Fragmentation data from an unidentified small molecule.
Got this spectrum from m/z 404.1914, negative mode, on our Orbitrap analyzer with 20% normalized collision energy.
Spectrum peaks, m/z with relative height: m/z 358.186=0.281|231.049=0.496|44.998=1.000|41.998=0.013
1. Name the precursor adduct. [M+HCOO]-
2. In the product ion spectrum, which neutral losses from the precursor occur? CH2O2 (formic acid from the adduct) to 358.186
3. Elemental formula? C16H24F3N5O
4. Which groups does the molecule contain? urea; pyrimidine; trifluoromethyl
5. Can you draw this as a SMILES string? CC1(C)CCCN(C(=O)NCCNc2nccc(C(F)(F)F)n2)CC1
